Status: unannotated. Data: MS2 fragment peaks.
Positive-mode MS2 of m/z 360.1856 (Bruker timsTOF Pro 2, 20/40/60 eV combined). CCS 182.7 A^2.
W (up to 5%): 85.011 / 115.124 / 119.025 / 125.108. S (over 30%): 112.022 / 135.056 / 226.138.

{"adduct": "[M+H]+", "formula": "C18H25N5OS", "smiles": "Cc1ccc(NC(=O)N2CCC(CN(C)Cc3scnc3C)C2)cn1"}
